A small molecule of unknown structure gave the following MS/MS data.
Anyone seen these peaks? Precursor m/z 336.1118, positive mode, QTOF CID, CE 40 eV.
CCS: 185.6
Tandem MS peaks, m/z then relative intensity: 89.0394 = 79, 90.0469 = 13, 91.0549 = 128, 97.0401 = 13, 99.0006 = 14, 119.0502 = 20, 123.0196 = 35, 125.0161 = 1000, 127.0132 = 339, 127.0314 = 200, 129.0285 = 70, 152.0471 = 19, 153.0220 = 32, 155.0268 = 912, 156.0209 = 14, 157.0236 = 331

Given [M+H]+, one obtains M = 336.1118 - 1.0073 = 335.1045 Da.
Formula: C16H18ClN3O3, +2.5 ppm, RDBE 9 (one of 74 candidates at 10 ppm).
So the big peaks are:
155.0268 C8H8ClO+, loss of C8H11N3O2
127.0314 C7H8Cl+, loss of C9H11N3O3
125.0161 C7H6Cl+, loss of C9H13N3O3; chlorobenzyl
91.0549 C7H7+, loss of C9H12ClN3O3; benzyl/tropylium
89.0394 C7H5+, loss of C9H14ClN3O3
For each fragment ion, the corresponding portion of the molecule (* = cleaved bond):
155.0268 *Cc1cc(Cl)ccc1OC
127.0314 *Cc1cc(Cl)ccc1*
125.0161 *Cc1cc(Cl)ccc1*
Note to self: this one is CCCn1nc(C(=O)NCc2cc(Cl)ccc2OC)ccc1=O, C16H18ClN3O3.
